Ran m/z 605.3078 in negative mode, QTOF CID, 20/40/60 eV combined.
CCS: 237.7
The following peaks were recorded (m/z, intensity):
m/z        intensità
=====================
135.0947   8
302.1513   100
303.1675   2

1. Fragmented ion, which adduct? [2M-H]-
2. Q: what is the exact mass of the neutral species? 303.1583
3. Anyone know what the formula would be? C16H21N3O3
4. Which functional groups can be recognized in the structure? carboxylic acid, amide, pyrazole
5. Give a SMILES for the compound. CC1CCCc2cc(C(=O)NC3CC(C(=O)O)C4CC34)nn21
